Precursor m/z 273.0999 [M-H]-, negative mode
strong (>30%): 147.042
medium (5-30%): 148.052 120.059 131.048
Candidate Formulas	C13H14N4O3 (+2.1 ppm), C10H18ClF3N2O (+4.4 ppm), C13H14F4N2 (-7.8 ppm); 26 CHNOPSFCl formulas within 10 ppm
Formula	C13H14N4O3
Smiles	O=C(CNC(=O)C1CC1)Nc1ccc2[nH]c(=O)[nH]c2c1
Instrument	Bruker timsTOF Pro 2
Collision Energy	60 eV
Ccs	169.8
